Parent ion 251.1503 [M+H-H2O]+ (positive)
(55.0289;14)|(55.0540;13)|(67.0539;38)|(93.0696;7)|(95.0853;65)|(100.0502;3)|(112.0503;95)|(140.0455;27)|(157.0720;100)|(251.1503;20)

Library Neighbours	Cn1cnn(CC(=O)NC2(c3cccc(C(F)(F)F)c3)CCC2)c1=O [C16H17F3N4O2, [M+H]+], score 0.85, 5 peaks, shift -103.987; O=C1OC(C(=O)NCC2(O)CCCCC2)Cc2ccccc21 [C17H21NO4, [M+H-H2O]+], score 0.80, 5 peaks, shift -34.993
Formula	C12H20N4O3
Precursor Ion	C12H19N4O2+
Smiles	Cn1cnn(CC(=O)NCC2(O)CCCCC2)c1=O
Instrument	Orbitrap ID-X
Collision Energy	merged NCE 20/30/60
